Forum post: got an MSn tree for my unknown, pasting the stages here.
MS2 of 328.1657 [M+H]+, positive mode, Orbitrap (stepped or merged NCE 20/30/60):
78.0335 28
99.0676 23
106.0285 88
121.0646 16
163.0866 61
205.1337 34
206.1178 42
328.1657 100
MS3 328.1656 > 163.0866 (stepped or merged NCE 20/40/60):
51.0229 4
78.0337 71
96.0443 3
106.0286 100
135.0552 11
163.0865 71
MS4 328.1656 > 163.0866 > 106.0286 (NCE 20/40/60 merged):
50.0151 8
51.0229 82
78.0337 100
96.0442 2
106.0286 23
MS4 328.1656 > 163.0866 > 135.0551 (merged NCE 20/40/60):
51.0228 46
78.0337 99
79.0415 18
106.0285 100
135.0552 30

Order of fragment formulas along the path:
C18H22N3O3+ -(C9H11NO2)-> C9H11N2O+ -(C3H7N)-> C6H4NO+
C18H22N3O3+ -(C9H11NO2)-> C9H11N2O+ -(C2H4)-> C7H7N2O+
1. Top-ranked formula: C18H21N3O3
2. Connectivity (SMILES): c1cncc(C(=O)NCCCNC(=O)COc2ccc(C)cc2)c1
